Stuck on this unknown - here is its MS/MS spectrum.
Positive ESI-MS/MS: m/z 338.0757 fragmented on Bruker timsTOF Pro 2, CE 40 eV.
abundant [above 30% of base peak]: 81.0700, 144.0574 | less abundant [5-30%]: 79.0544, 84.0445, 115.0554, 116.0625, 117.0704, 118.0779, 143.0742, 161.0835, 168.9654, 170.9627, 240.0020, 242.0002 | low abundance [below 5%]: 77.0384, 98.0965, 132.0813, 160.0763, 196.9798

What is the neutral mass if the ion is [M+H]+? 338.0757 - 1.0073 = 337.0684 Da.
The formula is C16H20BrNO2 (+2.0 ppm, RDBE 7).
Identify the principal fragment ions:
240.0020 C10H11BrNO+, loss of C6H10O
161.0835 C10H11NO+, loss of C6H10BrO
144.0574 C10H8O+, loss of C6H13BrNO
117.0704 C9H9+, loss of C7H12BrNO2
116.0625 C9H8+, loss of C7H13BrNO2
81.0700 C6H9+, loss of C10H12BrNO2
79.0544 C6H7+, loss of C10H14BrNO2
Taken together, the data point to 2-(4-bromophenyl)-N-(4-hydroxycyclohexyl)cyclopropane-1-carboxamide (C16H20BrNO2; O=C(NC1CCC(O)CC1)C1CC1c1ccc(Br)cc1).
